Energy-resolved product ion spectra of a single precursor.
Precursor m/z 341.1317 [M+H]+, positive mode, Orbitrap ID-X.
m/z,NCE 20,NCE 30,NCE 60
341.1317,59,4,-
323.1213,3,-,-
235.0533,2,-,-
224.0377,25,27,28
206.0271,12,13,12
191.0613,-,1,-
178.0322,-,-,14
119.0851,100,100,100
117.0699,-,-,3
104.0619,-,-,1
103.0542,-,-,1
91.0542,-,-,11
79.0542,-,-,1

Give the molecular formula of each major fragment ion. 206.0271 C10H8NO2S+, 178.0322 C9H8NOS+, 119.0851 C9H11+, 91.0542 C7H7+. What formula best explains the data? C19H20N2O2S. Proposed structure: Cc1ccc(C)c(CNC(=O)c2c(C)sc3ccn(C)c(=O)c23)c1. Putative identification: N-[(2,5-DIMETHYLPHENYL)METHYL]-2,5-DIMETHYL-4-OXO-4H,5H-THIENO[3,2-C]PYRIDINE-3-CARBOXAMIDE.
